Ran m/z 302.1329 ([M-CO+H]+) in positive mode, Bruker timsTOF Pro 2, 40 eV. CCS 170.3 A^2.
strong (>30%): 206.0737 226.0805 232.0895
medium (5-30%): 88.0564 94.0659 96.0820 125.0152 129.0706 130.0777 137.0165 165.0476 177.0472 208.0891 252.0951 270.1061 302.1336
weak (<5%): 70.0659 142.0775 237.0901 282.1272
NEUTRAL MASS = 329.1198
FORMULA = C17H19N3O2S
SMILES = n1cnc(N(CCO)Cc2ccc(OC)cc2)c2c(C)csc12
